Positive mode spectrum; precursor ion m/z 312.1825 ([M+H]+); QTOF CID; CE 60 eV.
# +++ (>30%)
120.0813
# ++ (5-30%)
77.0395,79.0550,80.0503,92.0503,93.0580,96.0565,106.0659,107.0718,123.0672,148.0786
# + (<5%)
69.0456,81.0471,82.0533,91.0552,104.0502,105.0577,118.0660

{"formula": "C17H21N5O", "smiles": "Cc1cncc(CCc2nc(-c3cn(C)nc3C(C)C)no2)c1"}
